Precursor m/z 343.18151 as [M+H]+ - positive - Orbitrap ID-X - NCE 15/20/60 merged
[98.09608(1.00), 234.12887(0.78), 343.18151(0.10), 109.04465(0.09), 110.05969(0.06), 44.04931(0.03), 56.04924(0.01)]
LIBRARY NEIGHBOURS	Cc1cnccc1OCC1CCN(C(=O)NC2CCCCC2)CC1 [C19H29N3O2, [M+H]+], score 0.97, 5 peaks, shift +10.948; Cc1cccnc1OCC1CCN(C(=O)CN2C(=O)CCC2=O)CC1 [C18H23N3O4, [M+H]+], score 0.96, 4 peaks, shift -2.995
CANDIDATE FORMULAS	C20H23FN2O2 (-0.4 ppm), C14H31ClN2O3S (-0.5 ppm), C17H27ClF4 (+1.4 ppm), C21H27O2P (-1.9 ppm), C14H29Cl2FN4 (-3.2 ppm); 23 CHNOPSFCl formulas within 5 ppm
FORMULA	C20H23FN2O2
DIAGNOSTIC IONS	109.04465 = fluorobenzyl
RDBE	10
GROUPS	amide, benzene ring, pyridine, piperidine, aryl fluoride
SMILES	Cc1cccnc1OCC1CCN(C(=O)Cc2ccc(F)cc2)CC1
